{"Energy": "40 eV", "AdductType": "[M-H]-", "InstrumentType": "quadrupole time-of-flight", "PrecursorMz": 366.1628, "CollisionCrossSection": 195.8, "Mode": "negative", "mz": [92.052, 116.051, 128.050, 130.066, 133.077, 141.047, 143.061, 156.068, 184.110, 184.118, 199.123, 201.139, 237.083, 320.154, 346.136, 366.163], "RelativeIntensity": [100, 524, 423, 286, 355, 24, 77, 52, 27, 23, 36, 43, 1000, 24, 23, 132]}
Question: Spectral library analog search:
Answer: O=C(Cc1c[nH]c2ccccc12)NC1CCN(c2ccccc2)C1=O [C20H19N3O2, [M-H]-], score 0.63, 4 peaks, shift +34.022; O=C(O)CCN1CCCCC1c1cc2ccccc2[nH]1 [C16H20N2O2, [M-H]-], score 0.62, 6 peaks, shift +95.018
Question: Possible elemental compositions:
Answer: C21H22FN3O2 (+1.3 ppm), C15H24F3N3O4 (-4.9 ppm), C17H31Cl2NO3 (+5.4 ppm); 61 CHNOPSFCl formulas within 10 ppm
Question: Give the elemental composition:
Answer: C21H22FN3O2
Question: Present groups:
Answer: carboxylic acid; secondary amine; benzene ring; pyrazole; aryl fluoride
Question: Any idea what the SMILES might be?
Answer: CC(C)C(NCc1cn(-c2ccccc2)nc1-c1ccc(F)cc1)C(=O)O
